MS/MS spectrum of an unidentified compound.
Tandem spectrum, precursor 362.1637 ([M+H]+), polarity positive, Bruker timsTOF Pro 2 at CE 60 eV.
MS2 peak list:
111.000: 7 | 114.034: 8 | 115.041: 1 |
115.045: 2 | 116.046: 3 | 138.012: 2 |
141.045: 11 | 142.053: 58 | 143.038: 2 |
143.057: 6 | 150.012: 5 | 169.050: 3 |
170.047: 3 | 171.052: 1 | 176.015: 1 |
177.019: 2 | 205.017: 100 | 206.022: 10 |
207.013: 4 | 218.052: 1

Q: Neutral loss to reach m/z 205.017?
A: C9H19NO
Q: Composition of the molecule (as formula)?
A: C19H24ClN3O2
Q: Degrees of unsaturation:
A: 9
Q: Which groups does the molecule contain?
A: amide, benzene ring, pyrazole, aryl chloride
Q: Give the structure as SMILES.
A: CN(C(=O)c1ccn(-c2ccc(Cl)cc2)n1)C1CC(OC(C)(C)C)C1
Q: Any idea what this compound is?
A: N-[3-(tert-butoxy)cyclobutyl]-1-(4-chlorophenyl)-N-methyl-1H-pyrazole-3-carboxamide
